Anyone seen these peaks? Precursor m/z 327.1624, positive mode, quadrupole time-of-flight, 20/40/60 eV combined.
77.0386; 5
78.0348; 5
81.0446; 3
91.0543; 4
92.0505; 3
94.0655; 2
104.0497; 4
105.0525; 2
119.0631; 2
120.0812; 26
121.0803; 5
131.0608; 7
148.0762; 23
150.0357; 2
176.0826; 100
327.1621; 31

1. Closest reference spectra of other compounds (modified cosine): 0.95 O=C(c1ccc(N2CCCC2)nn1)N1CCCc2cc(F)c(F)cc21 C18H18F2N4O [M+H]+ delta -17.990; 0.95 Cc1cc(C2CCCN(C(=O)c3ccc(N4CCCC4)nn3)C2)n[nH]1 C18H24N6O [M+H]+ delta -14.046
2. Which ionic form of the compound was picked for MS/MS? [M+H]+
3. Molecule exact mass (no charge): 326.1543
4. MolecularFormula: C18H19FN4O
5. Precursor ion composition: C18H20FN4O+
6. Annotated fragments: 176.0826 C9H10N3O+, 131.0608 C8H7N2+, 77.0386 C6H5+
7. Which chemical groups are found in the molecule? amide; benzene ring; pyrrolidine; aryl fluoride
8. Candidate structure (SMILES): c12cc(F)ccc1CCCN2C(=O)c1ccc(N2CCCC2)nn1
